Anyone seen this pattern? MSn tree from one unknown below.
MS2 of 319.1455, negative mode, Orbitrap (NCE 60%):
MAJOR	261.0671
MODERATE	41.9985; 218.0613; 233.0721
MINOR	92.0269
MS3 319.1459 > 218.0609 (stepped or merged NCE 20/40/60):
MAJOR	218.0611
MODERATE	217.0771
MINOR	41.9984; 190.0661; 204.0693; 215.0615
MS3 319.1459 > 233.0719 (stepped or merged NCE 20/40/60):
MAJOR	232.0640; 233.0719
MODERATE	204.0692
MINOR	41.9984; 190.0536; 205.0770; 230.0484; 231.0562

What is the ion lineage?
C20H19N2O2- -(C5H10O)-> C15H9N2O-
Which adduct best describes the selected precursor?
[M-H]-
What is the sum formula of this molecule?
C20H20N2O2
Structural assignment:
c1ccc(NC(=O)c2ccc(OCC(C)C)cc2)c2cccnc12
